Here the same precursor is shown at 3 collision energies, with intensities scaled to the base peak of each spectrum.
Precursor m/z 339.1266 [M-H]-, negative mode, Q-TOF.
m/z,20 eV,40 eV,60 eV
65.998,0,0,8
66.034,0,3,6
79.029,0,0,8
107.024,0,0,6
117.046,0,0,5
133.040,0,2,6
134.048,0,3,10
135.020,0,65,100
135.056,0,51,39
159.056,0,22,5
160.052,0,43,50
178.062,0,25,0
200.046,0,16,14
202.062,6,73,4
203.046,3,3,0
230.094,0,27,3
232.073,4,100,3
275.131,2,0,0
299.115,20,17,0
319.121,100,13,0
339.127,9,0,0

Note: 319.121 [C15H16FN4O3-] is the top peak at low CE, replaced by 135.020 [C6H3N2O2-] once the energy is high.
formula	C15H18F2N4O3
smiles	O=C(c1cc(=O)[nH]c(C2CC2)n1)N1CCCCNC(=O)C(F)(F)C1
